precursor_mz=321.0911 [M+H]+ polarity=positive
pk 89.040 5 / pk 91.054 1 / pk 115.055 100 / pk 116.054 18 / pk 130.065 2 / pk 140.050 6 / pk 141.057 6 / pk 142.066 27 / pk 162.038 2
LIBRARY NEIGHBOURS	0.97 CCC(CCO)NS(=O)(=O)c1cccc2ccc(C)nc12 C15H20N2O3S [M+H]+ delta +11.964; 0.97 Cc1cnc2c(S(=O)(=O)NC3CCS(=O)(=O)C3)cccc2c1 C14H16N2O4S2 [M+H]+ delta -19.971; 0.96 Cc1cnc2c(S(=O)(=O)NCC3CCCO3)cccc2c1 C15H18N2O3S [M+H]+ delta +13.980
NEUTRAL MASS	320.0831
CANDIDATE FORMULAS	C15H16N2O4S (+2.3 ppm), C11H20F3O3PS (+4.8 ppm), C13H19ClFN2O2P (-5.8 ppm); 81 CHNOPSFCl formulas within 10 ppm
FORMULA	C15H16N2O4S
GROUPS	carboxylic acid; sulfonamide; benzene ring; pyridine
SMILES	Cc1cnc2c(S(=O)(=O)NC3CC(C(=O)O)C3)cccc2c1
INSTRUMENT	Bruker timsTOF Pro 2
COLLISION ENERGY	60 eV
CCS	169.5
